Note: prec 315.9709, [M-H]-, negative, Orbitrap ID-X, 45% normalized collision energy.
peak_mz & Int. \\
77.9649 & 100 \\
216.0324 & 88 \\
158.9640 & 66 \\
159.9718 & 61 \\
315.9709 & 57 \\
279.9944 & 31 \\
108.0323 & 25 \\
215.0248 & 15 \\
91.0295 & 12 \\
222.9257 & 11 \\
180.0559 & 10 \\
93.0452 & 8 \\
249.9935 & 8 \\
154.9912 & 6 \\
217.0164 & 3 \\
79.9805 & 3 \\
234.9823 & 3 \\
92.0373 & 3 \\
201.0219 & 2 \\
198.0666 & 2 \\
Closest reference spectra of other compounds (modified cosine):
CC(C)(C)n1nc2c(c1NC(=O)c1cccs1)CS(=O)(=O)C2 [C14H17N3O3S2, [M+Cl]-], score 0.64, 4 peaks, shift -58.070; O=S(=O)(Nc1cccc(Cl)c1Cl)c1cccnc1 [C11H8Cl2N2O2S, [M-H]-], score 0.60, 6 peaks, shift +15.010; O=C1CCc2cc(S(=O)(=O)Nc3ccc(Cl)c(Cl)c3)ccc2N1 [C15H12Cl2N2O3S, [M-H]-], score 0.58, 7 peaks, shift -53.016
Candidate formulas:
C8H7Cl2F2N3O4 (0.0 ppm), C10H3N7O2S2 (-2.5 ppm), C10H9ClN3O3PS (-2.8 ppm), C11H9Cl2N3O2S (-3.4 ppm), C9H8Cl2F3N3S (+4.3 ppm); 30 CHNOPSFCl formulas within 5 ppm
Molecular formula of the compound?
C11H9Cl2N3O2S
Fragmentation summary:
279.9944 C11H7ClN3O2S-, 159.9718 C6H4Cl2N-, 158.9640 C6H3Cl2N-, 91.0295 C5H3N2-, 77.9649 NO2S-
What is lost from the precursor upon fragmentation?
ClH (hydrogen chloride) to 279.9944
Substructures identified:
aniline nitrogen, sulfonamide, benzene ring, pyridine, aryl chloride
What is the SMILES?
NS(=O)(=O)c1cccnc1Nc1cccc(Cl)c1Cl
